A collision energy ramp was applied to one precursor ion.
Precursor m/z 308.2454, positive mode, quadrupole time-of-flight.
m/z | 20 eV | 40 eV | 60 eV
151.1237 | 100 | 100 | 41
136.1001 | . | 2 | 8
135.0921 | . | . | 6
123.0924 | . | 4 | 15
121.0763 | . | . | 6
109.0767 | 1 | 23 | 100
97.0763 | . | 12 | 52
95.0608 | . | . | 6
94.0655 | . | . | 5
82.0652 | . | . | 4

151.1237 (C9H15N2+) is most intense at low collision energy but is overtaken by 109.0767 (C6H9N2+) at high collision energy.
adduct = [M+H]+
formula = C16H29N5O
smiles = C1CN(C(=O)N(C)C)CCN1Cc1cn(C)nc1C(C)(C)C
